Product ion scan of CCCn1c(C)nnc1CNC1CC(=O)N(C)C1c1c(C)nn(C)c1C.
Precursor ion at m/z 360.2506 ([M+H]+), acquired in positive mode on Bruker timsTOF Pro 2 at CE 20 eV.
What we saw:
High: 250.1668 [C12H20N5O+]
Mid: 126.1032 [C6H12N3+], 206.1295 [C11H16N3O+], 329.2092 [C17H25N6O+], 360.2511 [C18H30N7O+]
Low: 138.1032 [C7H12N3+], 155.1299 [C7H15N4+], 219.1247 [C11H15N4O+]
Collision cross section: 186.8
